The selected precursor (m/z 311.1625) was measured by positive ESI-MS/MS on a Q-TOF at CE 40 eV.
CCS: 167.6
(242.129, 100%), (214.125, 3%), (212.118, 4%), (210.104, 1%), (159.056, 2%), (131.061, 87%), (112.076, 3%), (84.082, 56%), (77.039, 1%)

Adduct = [M+H]+
Formula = C16H18N6O
Fragments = 242.129 C14H16N3O+; 212.118 C13H14N3+; 131.061 C8H7N2+; 112.076 C6H10NO+; 84.082 C5H10N+
Smiles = n1nccn1CC1CCCN1C(=O)Cc1ccc2[nH]ncc2c1
